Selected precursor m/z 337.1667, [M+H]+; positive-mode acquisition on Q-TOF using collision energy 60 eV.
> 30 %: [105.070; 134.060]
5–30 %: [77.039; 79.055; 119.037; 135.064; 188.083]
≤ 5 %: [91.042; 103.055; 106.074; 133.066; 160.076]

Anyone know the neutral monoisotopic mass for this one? 336.1586
Which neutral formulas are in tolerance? C19H20N4O2 (+2.4 ppm), C18H25ClN2O2 (-3.1 ppm), C19H28OS2 (+3.8 ppm), C14H21ClN8 (+4.9 ppm), C16H21F5N2 (-9.1 ppm); 43 CHNOPSFCl formulas within 10 ppm
Molecular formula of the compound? C19H20N4O2
Note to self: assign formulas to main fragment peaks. 188.083 C10H10N3O+, 134.060 C8H8NO+, 119.037 C5H3N4+, 105.070 C8H9+, 77.039 C6H5+
Structure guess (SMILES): COc1ccc(-c2nc(CNC(=O)Cc3ccc(C)cc3)n[nH]2)cc1
